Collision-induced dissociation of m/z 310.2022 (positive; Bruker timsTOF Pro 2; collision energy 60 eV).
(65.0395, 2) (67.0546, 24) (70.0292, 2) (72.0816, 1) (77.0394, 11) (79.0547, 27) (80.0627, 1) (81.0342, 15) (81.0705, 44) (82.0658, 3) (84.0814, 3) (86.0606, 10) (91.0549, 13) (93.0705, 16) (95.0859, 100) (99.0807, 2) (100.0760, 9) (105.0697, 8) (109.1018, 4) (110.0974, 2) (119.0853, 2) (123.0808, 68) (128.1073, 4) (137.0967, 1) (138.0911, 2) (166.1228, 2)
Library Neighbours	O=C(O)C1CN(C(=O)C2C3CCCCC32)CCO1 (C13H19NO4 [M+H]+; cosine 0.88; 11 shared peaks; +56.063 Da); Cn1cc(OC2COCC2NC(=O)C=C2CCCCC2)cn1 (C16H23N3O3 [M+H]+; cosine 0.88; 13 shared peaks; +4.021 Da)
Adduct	[M+H]+
Formula	C17H27NO4
Name	2-[1-(2-{5-oxa-8-azaspiro[2.6]nonan-8-yl}-2-oxoethyl)cyclohexyl]acetic acid
Smiles	O=C(O)CC1(CC(=O)N2CCOCC3(CC3)C2)CCCCC1
